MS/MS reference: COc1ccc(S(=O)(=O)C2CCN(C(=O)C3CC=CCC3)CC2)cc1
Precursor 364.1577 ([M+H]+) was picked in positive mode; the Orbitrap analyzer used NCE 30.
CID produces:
**tall (>30%)** 81.0696, 256.1000
**medium (5-30%)** 84.0806, 364.1569
**short (<5%)** 82.0649, 109.0646
